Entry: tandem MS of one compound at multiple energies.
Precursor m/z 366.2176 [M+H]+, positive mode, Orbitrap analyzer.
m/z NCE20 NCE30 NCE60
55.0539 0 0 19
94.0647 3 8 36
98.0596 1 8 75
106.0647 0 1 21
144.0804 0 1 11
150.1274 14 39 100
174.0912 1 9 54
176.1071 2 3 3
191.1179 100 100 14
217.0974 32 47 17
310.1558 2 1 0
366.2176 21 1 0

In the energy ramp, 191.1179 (C11H15N2O+) starts as the base peak and 150.1274 (C10H16N+) ends as it.
Fragments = 217.0974 C12H13N2O2+, 191.1179 C11H15N2O+, 174.0912 C11H12NO+, 150.1274 C10H16N+, 144.0804 C10H10N+, 106.0647 C7H8N+, 98.0596 C5H8NO+, 94.0647 C6H8N+
Formula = C22H27N3O2
Smiles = CC(C)(C)c1ccc(NC(=O)NCC2CC(=O)N(c3ccccc3)C2)cc1
